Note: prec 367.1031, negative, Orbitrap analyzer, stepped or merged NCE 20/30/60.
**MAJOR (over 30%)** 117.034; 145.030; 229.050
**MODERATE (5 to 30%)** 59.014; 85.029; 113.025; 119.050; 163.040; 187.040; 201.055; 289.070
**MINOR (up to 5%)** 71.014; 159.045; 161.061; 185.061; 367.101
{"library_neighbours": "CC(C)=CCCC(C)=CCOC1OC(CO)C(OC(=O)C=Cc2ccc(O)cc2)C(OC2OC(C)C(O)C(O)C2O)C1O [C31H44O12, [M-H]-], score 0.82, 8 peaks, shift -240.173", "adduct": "[M-H]-", "formula": "C17H20O9", "precursor_ion": "C17H19O9-", "smiles": "CC(=O)OC1C(O)C(CO)OC(O)C1OC(=O)C=Cc1ccc(O)cc1"}
